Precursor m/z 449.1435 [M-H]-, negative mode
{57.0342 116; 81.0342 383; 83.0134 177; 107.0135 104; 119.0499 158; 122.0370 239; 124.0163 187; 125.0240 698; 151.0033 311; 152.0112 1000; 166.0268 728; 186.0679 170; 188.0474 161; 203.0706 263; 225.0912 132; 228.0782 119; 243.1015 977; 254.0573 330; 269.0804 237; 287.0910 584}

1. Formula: C22H26O10
2. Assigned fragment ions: 287.0910 C16H15O5-; 243.1015 C15H15O3-; 166.0268 C8H6O4-; 125.0240 C6H5O3-; 81.0342 C5H5O-
3. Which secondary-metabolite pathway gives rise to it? Shikimates and Phenylpropanoids / Flavonoids
4. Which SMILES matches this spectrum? COc1cc(O)c(C(=O)CCc2ccc(O)cc2)c(OC2OC(CO)C(O)C(O)C2O)c1
5. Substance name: Asebotin
6. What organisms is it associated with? Pieris japonica, Pieris floribunda, Kalmia procumbens, Kalmia polifolia, among others
7. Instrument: Orbitrap ID-X
8. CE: NCE 60%
